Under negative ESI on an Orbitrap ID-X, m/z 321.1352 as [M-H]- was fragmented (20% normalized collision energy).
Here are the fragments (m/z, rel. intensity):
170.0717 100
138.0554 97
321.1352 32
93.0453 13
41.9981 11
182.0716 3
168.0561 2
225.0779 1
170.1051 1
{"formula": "C18H18N4O2", "diagnostic_ions": "41.9981 = cyanate", "groups": "amide, pyridine, furan, imidazole", "smiles": "Cc1cc(C(=O)N2CCc3[nH]cnc3C2c2cccnc2)oc1C"}
